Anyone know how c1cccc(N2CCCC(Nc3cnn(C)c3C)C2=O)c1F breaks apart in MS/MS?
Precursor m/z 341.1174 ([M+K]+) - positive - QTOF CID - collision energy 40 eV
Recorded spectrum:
{78.0340, 48; 106.0294, 128; 119.0168, 129; 122.0246, 68; 150.0190, 143; 160.0769, 21; 162.0224, 1000; 218.0866, 56; 295.1120, 23}
CCS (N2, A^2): 182.2
